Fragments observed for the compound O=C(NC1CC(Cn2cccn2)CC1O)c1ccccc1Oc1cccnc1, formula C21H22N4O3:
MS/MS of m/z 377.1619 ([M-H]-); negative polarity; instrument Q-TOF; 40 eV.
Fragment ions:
67.0301 (9)
93.0349 (63)
93.0459 (13)
137.0244 (100)
213.0681 (9)
